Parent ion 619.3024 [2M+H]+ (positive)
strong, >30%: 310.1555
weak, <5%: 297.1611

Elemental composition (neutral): C18H19N3O2
Which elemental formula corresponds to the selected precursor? C36H39N6O4+
Which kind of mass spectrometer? Bruker timsTOF Pro 2
CE: 20 eV
CCS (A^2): 225.0
